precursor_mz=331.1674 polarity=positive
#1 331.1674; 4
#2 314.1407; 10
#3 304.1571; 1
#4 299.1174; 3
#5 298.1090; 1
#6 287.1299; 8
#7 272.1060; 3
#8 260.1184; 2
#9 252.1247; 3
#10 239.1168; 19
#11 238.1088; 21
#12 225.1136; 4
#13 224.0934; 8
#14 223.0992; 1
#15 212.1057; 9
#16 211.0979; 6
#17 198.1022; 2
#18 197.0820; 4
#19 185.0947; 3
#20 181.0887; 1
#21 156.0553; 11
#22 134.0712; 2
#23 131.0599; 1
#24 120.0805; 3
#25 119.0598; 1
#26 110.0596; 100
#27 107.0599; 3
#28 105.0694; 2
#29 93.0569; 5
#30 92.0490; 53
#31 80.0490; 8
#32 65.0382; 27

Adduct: [M+H]+
Neutral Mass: 330.1593
Formula: C19H18N6
Fragments: 239.1168 C13H13N5+; 238.1088 C13H12N5+; 92.0490 C6H6N+
Smiles: Cc1ccc(-n2ncc3c(NCc4ccccn4)ncnc32)cc1C
Instrument: Orbitrap ID-X
Collision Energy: 60% (normalized)
